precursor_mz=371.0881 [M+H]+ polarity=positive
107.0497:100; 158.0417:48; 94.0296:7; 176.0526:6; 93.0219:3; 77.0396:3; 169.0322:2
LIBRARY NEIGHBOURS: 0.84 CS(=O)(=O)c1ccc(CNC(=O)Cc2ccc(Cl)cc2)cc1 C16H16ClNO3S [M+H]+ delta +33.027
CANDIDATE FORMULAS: C16H19O8P (-2.5 ppm), C16H16F2N2O4S (+2.5 ppm), C8H15ClF4N6O4 (+7.8 ppm); 162 CHNOPSFCl formulas within 10 ppm
FORMULA: C16H16F2N2O4S
PRECURSOR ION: C16H17F2N2O4S+
FRAGMENTS: 158.0417 C7H6F2NO+
SMILES: CS(=O)(=O)c1ccc(CNC(=O)c2cccc(OCC(F)F)n2)cc1
INSTRUMENT: Bruker timsTOF Pro 2
COLLISION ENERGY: 40 eV
CCS: 194.5
